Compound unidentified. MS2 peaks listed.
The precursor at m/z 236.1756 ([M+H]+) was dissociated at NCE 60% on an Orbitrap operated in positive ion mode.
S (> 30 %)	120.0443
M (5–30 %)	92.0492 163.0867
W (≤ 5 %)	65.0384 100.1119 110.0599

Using [M+H]+, the arithmetic 236.1756 - 1.0073 gives 235.1683 Da for M.
Just C13H21N3O matches inside 5 ppm; mass error -0.6 ppm, RDBE 5.
Product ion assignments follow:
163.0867 C9H11N2O+, loss of diethylamine (C4H11N)
120.0443 C7H6NO+, loss of C6H16N2
92.0492 C6H6N+, loss of C7H16N2O
Fragment-to-structure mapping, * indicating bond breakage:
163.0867 *CCNC(=O)c1ccc(N)cc1
120.0443 *C(=O)c1ccc(N)cc1
92.0492 *c1ccc(N)cc1
The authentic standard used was Procainamide, C13H21N3O, SMILES CCN(CC)CCNC(=O)c1ccc(N)cc1.
